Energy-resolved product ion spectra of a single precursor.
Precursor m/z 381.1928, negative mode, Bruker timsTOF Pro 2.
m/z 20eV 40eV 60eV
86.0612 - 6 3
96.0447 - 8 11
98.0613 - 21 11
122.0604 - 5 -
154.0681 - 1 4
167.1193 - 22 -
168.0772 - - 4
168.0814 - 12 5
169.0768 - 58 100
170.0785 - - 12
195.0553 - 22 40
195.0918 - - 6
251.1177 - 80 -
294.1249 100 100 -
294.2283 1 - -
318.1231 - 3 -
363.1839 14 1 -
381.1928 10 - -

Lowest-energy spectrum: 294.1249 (C17H16N3O2-) on top. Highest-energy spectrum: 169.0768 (C11H9N2-) on top.
ADDUCT	[M-H]-
FORMULA	C21H26N4O3
SMILES	CN(C)C(=O)CC1(O)CCCN(C(=O)Nc2ccnc(-c3ccccc3)c2)C1
